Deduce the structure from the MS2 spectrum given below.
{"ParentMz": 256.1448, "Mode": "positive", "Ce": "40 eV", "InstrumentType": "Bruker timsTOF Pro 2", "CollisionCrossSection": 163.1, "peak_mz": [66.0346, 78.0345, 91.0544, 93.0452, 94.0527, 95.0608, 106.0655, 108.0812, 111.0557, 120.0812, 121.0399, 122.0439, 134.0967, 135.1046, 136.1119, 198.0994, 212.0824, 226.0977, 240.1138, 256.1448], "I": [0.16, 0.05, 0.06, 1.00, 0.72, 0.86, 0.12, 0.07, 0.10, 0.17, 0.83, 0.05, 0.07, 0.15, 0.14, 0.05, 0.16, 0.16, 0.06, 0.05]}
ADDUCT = [M+H]+
NEUTRAL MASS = 255.1372
PRECURSOR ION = C15H18N3O+
FRAGMENTS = 121.0399 C6H5N2O+, 95.0608 C5H7N2+, 93.0452 C5H5N2+
FORMULA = C15H17N3O
RDBE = 9
GROUPS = amide; benzene ring
SMILES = CCc1cc(NC(=O)c2ccnnc2C)ccc1C
NAME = N-(3-ethyl-4-methylphenyl)-3-methylpyridazine-4-carboxamide
